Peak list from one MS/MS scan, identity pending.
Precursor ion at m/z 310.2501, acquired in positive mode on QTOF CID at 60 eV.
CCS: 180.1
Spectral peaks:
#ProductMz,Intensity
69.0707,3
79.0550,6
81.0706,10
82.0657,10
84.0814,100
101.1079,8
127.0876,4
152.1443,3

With [M+H]+ as the ion type, we get M = 310.2501 - 1.0073 = 309.2428.
Only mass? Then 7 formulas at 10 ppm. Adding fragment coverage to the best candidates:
C10H31N9S +1.7 ppm, 76%
C17H31N3O2 +3.9 ppm, 100%
C12H29F2N7 -7.8 ppm, 76%
C10H28FN9O +8.9 ppm, 76%
C22H31N -9.1 ppm, 92%
Alternative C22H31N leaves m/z 101.1079 unexplained; C17H31N3O2 annotates it as C5H13N2+.
In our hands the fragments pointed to C17H31N3O2: +3.9 ppm, RDBE 4.
Proposed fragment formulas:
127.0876 C6H11N2O+, loss of C11H21NO
101.1079 C5H13N2+, loss of C12H19NO2
84.0814 C5H10N+, loss of C12H22N2O2; tetrahydropyridinium (piperidine type)
82.0657 C5H8N+, loss of C12H24N2O2
81.0706 C6H9+, loss of C11H23N3O2
79.0550 C6H7+, loss of C11H25N3O2
Possible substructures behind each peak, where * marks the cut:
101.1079 *NC1CCN(*)CC1
81.0706 *CC(*)(C)C1CC1
79.0550 *CC(*)(C)C1CC1
Record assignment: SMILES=CC(C)=CCN1CCC(NC(=O)NC(C)(CO)C2CC2)CC1; formula=C17H31N3O2
